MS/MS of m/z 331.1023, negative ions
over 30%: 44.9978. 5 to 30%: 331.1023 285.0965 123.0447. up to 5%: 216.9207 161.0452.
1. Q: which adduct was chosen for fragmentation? [M+HCOO]-
2. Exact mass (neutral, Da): 286.1053
3. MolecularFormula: C13H18O7
4. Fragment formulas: 285.0965 C13H17O7-; 161.0452 C6H9O5-; 123.0447 C7H7O2-; 44.9978 CHO2-
5. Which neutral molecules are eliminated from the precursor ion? CH2O2 (formic acid from the adduct) to 285.0965
6. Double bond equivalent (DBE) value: 5
7. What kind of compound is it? Organooxygen compounds / Carbohydrates and carbohydrate conjugates
8. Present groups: alcohol, glycoside, benzene ring
9. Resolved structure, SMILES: C1(O)C(CO)OC(Oc2ccc(CO)cc2)C(O)C1O
10. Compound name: Gastrodin
11. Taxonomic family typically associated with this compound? Orchidaceae
12. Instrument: Orbitrap ID-X
13. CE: stepped or merged NCE 15/20/60
